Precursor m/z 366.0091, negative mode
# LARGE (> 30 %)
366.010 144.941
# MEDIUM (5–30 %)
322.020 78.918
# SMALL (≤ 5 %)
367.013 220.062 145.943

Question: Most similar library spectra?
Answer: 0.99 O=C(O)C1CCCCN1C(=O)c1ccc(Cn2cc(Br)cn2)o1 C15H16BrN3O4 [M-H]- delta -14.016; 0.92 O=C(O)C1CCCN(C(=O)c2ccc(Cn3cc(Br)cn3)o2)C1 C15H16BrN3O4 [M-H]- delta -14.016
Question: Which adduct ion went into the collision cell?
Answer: [M-H]-
Question: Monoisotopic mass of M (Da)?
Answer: 367.0168
Question: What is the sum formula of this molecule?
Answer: C14H14BrN3O4
Question: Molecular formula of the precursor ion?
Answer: C14H13BrN3O4-
Question: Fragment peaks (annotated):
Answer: 322.020 C13H13BrN3O2-; 144.941 C3H2BrN2-; 78.918 Br-
Question: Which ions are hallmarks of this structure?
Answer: 78.918 = bromide
Question: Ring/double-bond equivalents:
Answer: 9
Question: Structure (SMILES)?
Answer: C1CC(C(=O)O)N(C(=O)c2ccc(Cn3cc(Br)cn3)o2)C1
Question: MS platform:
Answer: Bruker timsTOF Pro 2
Question: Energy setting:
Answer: stepped 20/40/60 eV
Question: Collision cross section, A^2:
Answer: 183.6
